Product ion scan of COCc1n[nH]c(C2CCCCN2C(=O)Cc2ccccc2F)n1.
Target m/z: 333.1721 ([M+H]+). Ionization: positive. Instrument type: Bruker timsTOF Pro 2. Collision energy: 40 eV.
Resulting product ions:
strong (> 30 %) at m/z 84.0811 [C5H10N+] / 114.0669 [C4H8N3O+] / 109.0454 [C7H6F+].
medium (5–30 %) at m/z 82.0403 [C3H4N3+] / 148.0877 / 197.1406 / 165.1143.
weak (≤ 5 %) at m/z 137.1078 / 96.0811 [C6H10N+] / 180.1138 / 256.1250 / 136.1002 / 135.0926 / 136.0876 / 164.1065 / 284.1191 [C16H15FN3O+].
